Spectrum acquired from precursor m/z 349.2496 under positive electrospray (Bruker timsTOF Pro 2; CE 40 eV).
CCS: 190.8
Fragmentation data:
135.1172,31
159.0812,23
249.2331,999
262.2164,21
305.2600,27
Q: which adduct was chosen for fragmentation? [M+H]+. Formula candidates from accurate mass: C13H32N8OS (+1.0 ppm), C20H32N2O3 (+3.0 ppm), C17H36N2O3S (-6.7 ppm); 17 CHNOPSFCl formulas within 10 ppm. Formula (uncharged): C20H32N2O3. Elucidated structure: CC(C(=O)O)C(=O)N1CCN(CCC23CC4CC(CC(C4)C2)C3)CC1.
